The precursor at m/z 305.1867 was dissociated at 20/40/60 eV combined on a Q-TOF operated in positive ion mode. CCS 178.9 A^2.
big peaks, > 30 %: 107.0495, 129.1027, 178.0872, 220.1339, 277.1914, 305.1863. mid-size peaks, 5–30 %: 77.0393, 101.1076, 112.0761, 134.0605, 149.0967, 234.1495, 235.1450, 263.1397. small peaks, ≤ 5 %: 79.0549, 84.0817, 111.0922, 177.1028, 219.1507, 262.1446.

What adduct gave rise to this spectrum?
[M+H]+
What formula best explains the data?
C17H24N2O3
SMILES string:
O(c1cccc(CC(=O)N2CCNC(=O)C2(C)C)c1)C(C)C
